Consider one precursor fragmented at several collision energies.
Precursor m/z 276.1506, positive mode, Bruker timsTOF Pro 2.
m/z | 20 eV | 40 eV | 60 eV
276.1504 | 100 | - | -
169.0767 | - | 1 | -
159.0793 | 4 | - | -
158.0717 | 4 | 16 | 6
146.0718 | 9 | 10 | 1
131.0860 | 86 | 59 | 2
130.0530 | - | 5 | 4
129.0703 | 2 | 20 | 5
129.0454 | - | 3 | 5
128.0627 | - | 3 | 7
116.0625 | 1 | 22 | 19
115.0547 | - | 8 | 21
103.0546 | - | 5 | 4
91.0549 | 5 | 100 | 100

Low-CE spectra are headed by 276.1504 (C18H18N3+); high-CE spectra are headed by 91.0549 (C7H7+).
{"adduct": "[M+H]+", "fragments": "158.0717 C9H8N3+, 146.0718 C8H8N3+, 131.0860 C10H11+, 129.0703 C10H9+, 116.0625 C9H8+, 115.0547 C9H7+, 91.0549 C7H7+", "formula": "C18H17N3", "smiles": "c1ccc(C(Nc2ncnc3ccccc23)C2CC2)cc1", "name": "N-[cyclopropyl(phenyl)methyl]quinazolin-4-amine"}
